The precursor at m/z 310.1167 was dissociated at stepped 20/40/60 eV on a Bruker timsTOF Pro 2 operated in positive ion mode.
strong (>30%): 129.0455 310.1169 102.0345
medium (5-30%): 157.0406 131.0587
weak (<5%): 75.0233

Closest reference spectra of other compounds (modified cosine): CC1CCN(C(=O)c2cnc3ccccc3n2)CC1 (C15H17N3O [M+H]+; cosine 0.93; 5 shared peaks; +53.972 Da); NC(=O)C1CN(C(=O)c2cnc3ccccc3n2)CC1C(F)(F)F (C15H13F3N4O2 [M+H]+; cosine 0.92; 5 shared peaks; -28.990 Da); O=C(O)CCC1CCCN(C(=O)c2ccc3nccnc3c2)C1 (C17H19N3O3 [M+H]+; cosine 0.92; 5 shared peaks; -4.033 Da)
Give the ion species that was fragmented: [M+H]+
Formulas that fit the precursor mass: C15H14F3N3O (+1.7 ppm), C15H17F2N3S (-5.5 ppm), C17H15N3O3 (-6.2 ppm), C10H21ClN5O2P (-8.8 ppm), C11H21Cl2N5O (-9.4 ppm); 41 CHNOPSFCl formulas within 10 ppm
Best-fit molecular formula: C15H14F3N3O
Please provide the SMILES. O=C(c1cnc2ccccc2n1)N1CCCC(C(F)(F)F)C1
Proposed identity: 2-[3-(trifluoromethyl)piperidine-1-carbonyl]quinoxaline
